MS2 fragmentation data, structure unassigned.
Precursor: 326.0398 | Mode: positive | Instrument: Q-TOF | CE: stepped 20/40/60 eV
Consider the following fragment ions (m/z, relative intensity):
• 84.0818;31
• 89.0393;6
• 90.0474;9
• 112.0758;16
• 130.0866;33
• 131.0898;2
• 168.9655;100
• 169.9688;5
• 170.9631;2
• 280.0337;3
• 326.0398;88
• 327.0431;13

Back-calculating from [M+H]+, 326.0398 - 1.0073 yields a neutral mass of 325.0325 Da.
Allowing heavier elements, C14H16BrNO3 fits at +3.6 ppm (RDBE 7).
Assigned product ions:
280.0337 C13H15BrNO+, loss of formic acid (or H2O + CO) (CH2O2)
168.9655 C7H6Br+, loss of C7H11NO3
130.0866 C6H12NO2+, loss of C8H5BrO
112.0758 C6H10NO+, loss of C8H7BrO2
90.0474 C7H6+, loss of C7H11BrNO3
89.0393 C7H5+, loss of C7H12BrNO3
84.0818 C5H10N+, loss of C9H7BrO3
Explained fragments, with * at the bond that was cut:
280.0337 *C1(C)CCN(C(=O)Cc2ccccc2Br)C1
168.9655 *Cc1ccccc1Br
130.0866 *N1CCC(C)(C(=O)O)C1
90.0474 *Cc1ccccc1*
Verdict: CC1(C(=O)O)CCN(C(=O)Cc2ccccc2Br)C1 (formula C14H16BrNO3).
